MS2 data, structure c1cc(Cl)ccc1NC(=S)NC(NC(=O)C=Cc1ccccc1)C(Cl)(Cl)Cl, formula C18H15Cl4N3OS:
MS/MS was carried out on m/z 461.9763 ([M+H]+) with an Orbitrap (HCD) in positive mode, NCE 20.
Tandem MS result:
# strong, >30%
131.049
# medium, 5-30%
148.076 187.009
# weak, <5%
275.975
